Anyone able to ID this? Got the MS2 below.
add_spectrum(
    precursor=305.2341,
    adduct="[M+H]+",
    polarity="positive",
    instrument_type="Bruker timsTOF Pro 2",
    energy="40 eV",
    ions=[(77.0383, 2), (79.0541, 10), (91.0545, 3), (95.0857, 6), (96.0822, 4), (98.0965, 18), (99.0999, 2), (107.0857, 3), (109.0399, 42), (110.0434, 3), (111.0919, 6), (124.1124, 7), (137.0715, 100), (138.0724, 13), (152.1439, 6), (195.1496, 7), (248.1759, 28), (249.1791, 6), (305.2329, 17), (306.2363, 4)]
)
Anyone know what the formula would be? C17H28N4O. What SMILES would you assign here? C1CC(C2CCCN2CC)N(C(=O)c2cc(C)nn2CC)C1. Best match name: 1-ethyl-1'-(1-ethyl-3-methyl-1H-pyrazole-5-carbonyl)-2,2'-bipyrrolidine.
